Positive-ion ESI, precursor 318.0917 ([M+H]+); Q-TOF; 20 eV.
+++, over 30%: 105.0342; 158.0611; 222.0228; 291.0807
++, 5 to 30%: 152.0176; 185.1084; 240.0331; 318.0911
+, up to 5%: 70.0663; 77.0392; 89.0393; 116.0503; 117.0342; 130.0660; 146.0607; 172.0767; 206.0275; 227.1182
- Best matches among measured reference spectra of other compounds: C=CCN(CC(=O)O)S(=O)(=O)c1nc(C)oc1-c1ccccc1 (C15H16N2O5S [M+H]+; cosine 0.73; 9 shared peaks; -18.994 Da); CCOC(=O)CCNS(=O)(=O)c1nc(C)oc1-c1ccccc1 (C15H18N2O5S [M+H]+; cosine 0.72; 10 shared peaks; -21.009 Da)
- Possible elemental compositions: C10H18F3N3OS2 (+0.3 ppm), C8H21ClN5O2PS (+0.7 ppm), C14H20ClNO3S (-2.6 ppm), C15H15N3O3S (+3.2 ppm), C8H18ClFN5O3P (+7.7 ppm); 60 CHNOPSFCl formulas within 10 ppm
- Top-ranked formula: C15H15N3O3S
- Any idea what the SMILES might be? Cc1nc(S(=O)(=O)N(CC#N)C2CC2)c(-c2ccccc2)o1
